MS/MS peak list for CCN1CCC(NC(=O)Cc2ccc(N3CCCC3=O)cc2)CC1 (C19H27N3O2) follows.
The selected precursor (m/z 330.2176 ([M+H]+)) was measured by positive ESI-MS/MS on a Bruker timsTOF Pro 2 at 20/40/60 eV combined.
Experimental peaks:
84.0810 [8] <C5H10N+>, 106.0655 [8] <C7H8N+>, 110.0966 [2] <C7H12N+>, 112.1124 [51] <C7H14N+>, 149.0708 [3] <C8H9N2O+>, 174.0918 [23] <C11H12NO+>, 202.0860 [2] <C12H12NO2+>, 285.1594 [3] <C17H21N2O2+>, 330.2179 [100] <C19H28N3O2+>
CCS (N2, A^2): 174.2
